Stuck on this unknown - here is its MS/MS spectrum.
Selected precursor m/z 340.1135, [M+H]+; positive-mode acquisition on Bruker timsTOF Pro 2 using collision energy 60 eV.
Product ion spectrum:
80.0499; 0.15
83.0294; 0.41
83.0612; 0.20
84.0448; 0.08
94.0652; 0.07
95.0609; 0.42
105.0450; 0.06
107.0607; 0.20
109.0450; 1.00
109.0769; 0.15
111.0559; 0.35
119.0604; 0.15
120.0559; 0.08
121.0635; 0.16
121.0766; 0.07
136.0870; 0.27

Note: [M+H]+ assumed; M = 340.1135 - 1.0073 = 339.1062 Da.
Taking C15H18FN3O3S from the 75 candidates at 10 ppm (+2.8 ppm error, RDBE 8).
Peak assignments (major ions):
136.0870 C7H10N3+, loss of C8H9FO3S
109.0450 C7H6F+, loss of C8H13N3O3S; fluorobenzyl
107.0607 C6H7N2+, loss of C9H12FNO3S
95.0609 C5H7N2+, loss of C10H12FNO3S
83.0612 C4H7N2+, loss of C11H12FNO3S
Suggested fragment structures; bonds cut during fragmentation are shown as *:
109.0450 *c1cc(C)ccc1F
95.0609 *C(*)c1cnn(C)c1
83.0612 *c1cnn(C)c1
Our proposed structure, Cc1ccc(F)c(S(=O)(=O)NC2CCOC2c2cnn(C)c2)c1, matches the formula C15H18FN3O3S.
Exact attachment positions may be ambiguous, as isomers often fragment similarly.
